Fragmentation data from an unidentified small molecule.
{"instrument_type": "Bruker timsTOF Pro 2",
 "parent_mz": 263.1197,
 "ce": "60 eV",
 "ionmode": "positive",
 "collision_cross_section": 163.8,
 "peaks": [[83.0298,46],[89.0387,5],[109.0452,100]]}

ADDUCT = [M+H]+
NEUTRAL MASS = 262.1118
PRECURSOR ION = C14H16FN2O2+
FRAGMENTS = 109.0452 C7H6F+, 89.0387 C7H5+
FORMULA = C14H15FN2O2
RDBE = 8
GROUPS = amide, benzene ring, aryl fluoride
SMILES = CCCc1nc(C(=O)NCc2ccc(F)cc2)co1
